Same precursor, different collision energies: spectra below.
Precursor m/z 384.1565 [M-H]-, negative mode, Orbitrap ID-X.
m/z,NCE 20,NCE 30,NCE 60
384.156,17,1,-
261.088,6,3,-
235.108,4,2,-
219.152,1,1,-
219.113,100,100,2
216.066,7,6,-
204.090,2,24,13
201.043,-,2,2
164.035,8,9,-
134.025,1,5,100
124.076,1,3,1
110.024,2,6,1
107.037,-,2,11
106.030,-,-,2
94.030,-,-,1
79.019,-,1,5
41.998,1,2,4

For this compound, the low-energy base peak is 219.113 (C12H15N2O2-) and the high-energy base peak is 134.025 (C7H4NO2-).
What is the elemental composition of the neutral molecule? C20H23N3O5. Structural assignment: COc1ccc(NC(=O)C2CCCN2C(=O)C(C)NC(=O)c2ccco2)cc1.
